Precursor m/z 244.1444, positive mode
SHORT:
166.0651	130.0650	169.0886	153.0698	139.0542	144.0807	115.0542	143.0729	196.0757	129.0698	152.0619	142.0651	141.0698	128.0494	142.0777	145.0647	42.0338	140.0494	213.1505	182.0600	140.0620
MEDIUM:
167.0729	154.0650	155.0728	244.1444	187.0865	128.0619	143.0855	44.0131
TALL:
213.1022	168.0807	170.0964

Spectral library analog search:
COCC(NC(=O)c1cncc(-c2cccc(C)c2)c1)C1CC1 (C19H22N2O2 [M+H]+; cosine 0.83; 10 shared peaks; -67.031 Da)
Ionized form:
[M+H]+
Which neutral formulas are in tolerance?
C14H17N3O (-0.2 ppm), C6H19ClFN7 (-1.3 ppm), C11H18FN3O2 (-4.9 ppm)
MolecularFormula:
C14H17N3O
What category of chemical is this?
Organoheterocyclic compounds > Indoles and derivatives > Carbazoles
Suggested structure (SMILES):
CNC1CCc2[nH]c3ccc(C(N)=O)cc3c2C1
Identify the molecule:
Frovatriptan
Which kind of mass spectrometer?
Orbitrap ID-X, MSn scans merged into one pseudo-MS2
CE:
merged NCE 15/20/40/60
